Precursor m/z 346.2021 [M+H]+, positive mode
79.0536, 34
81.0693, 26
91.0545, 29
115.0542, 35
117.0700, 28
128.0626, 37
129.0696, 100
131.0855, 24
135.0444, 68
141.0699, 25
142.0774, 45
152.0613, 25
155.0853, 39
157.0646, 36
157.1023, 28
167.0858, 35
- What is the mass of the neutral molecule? 345.1940
- Formula: C20H27NO4
- Characteristic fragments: 91.0545 = benzyl/tropylium
- Note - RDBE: 8
- What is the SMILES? CC1CC(C(=O)N2CCC(Cc3ccccc3C(=O)O)CC2)CCO1
- MS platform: Bruker timsTOF Pro 2
- Energy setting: 60 eV
- CCS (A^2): 186.3
